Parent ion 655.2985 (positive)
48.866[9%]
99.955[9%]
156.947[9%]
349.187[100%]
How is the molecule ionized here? [2M+Na]+
What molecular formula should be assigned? C16H20N4O3
Instrument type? Bruker timsTOF Pro 2
Collision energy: 40 eV
CCS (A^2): 237.4
